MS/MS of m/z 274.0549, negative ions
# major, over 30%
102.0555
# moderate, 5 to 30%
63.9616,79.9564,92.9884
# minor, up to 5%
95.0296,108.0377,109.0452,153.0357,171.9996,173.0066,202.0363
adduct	[M-H]-
formula	C11H14FNO4S
rdbe	5
groups	carboxylic acid, sulfonamide, benzene ring, aryl fluoride
smiles	CC(C(=O)O)N(C)S(=O)(=O)Cc1ccc(F)cc1
instrument	Bruker timsTOF Pro 2
collision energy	40 eV
ccs	164.8
